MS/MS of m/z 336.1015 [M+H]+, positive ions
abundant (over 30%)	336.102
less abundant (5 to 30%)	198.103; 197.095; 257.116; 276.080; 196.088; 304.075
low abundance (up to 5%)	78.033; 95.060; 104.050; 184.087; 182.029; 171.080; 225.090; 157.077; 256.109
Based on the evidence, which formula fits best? C15H17N3O4S. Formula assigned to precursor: C15H18N3O4S+. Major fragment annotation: 276.080 C13H14N3O2S+, 257.116 C14H15N3O2+, 198.103 C12H12N3+. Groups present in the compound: ester, sulfone, methoxy, benzene ring. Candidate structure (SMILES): COC(=O)C1CCc2nnc(-c3cccc(S(C)(=O)=O)c3)n2C1. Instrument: Bruker timsTOF Pro 2. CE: 20/40/60 eV combined. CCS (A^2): 179.6.
